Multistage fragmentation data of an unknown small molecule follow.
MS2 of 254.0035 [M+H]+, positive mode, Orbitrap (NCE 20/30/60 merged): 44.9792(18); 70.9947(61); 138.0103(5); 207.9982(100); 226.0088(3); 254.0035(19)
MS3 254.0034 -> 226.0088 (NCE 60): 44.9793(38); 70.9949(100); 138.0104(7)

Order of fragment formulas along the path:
C11H9ClNO2S+ -(CO)-> C10H9ClNOS+
{"formula": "C11H8ClNO2S", "smiles": "O=C(O)Cc1csc(-c2cccc(Cl)c2)n1"}
